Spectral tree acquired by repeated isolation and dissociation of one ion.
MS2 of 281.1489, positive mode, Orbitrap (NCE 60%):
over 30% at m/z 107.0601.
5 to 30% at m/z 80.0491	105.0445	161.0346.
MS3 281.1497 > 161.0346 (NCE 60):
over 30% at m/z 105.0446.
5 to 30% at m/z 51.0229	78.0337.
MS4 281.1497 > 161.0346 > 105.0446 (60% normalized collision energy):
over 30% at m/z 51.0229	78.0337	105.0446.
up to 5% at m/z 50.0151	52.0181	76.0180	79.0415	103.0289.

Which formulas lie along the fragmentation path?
C14H21N2O4+ -(C6H16O2)-> C8H5N2O2+ -(C2O2)-> C6H5N2+
1. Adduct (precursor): [M+H]+
2. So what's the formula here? C14H20N2O4
3. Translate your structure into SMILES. CCOC(=O)C(NC(=O)OC(C)(C)C)c1ccncc1
